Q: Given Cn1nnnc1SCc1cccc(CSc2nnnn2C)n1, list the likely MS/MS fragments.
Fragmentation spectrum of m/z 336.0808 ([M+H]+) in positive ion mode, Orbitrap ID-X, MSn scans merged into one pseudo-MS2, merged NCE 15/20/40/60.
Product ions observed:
mz	Rel. Int. %	annotation
44.9794	9	CHS+
53.0385	8
78.0462	3
80.0493	4	C5H6N+
97.0105	48
104.0493	3	C7H6N+
108.0026	6	C6H4S+
123.0676	5
124.0214	7	C6H6NS+
135.0135	10	C7H5NS+
136.0214	5	C7H6NS+
137.0292	4	C7H7NS+
140.9825	16
167.9935	100	C7H6NS2+
252.0371	47	C9H10N5S2+
336.0790	8	C11H14N9S2+
